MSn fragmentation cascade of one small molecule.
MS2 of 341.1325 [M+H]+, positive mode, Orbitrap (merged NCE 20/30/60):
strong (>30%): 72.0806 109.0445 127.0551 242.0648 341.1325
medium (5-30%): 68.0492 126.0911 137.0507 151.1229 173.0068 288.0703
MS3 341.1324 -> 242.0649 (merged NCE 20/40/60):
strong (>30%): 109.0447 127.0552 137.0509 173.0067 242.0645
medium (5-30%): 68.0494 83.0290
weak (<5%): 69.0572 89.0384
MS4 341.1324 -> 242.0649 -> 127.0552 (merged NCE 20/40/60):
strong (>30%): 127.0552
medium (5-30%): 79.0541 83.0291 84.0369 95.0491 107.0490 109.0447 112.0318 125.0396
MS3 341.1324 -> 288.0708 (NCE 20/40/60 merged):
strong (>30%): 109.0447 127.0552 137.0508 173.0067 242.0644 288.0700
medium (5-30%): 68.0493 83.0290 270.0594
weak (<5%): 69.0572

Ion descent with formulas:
C16H22FN2O3S+ -(C5H9NO)-> C11H13FNO2S+
C16H22FN2O3S+ -(CH8FN)-> C15H14NO3S+
Question: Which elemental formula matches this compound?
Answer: C16H21FN2O3S
Question: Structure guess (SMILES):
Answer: Cc1cc(F)cc(S(=O)(=O)N2CCC(C(=O)N3CCCC3)C2)c1
